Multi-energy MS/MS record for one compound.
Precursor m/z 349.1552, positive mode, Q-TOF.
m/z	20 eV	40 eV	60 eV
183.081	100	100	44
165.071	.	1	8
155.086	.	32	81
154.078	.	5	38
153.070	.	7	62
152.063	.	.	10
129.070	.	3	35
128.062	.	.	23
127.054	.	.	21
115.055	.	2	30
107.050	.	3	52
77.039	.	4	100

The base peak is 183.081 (C13H11O+) when the collision energy is low and 77.039 (C6H5+) when it is high.
Q: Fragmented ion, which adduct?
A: [M+H]+
Q: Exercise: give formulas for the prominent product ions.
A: 183.081 C13H11O+, 155.086 C12H11+, 154.078 C12H10+, 153.070 C12H9+, 107.050 C7H7O+, 77.039 C6H5+
Q: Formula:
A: C21H20N2O3
Q: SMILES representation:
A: Cc1cc(=O)c(C(=O)NCc2ccc(Oc3ccccc3)cc2)cn1C
